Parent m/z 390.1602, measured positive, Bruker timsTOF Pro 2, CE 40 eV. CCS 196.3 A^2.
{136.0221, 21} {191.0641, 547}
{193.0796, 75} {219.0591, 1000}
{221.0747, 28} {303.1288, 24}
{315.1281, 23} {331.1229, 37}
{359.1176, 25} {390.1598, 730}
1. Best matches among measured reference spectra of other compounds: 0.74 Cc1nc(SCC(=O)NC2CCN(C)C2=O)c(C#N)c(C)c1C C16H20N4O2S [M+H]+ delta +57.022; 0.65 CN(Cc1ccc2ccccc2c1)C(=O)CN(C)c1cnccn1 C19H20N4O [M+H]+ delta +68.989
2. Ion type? [M+H]+
3. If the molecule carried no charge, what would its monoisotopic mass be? 389.1522
4. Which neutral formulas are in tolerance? C18H23N5O3S (+2.0 ppm), C16H25F2N5S2 (+2.5 ppm), C10H19F4N9O3 (-4.6 ppm), C12H28N3O9P (-8.7 ppm), C18H28FNO3S2 (+8.9 ppm); 104 CHNOPSFCl formulas within 10 ppm
5. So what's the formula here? C18H23N5O3S
6. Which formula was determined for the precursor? C18H24N5O3S+
7. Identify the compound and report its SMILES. CCc1nc(C)c2c(C)c(C(=O)N3CCN(CC(=O)NC)C(=O)C3)sc2n1
